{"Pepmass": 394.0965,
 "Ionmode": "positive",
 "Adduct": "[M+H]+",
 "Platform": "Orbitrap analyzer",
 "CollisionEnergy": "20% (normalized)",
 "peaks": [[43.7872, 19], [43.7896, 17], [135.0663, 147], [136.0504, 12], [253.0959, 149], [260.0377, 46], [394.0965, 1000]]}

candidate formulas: C11H19N7O5S2 (+0.8 ppm), C19H15N5O3S (-0.9 ppm), C13H17ClF5N3O3 (+3.5 ppm); 78 CHNOPSFCl formulas within 5 ppm
formula: C19H15N5O3S
precursor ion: C19H16N5O3S+
smiles: O=C(Nc1nc2ccncc2[nH]1)c1ccc(NS(=O)(=O)c2ccccc2)cc1
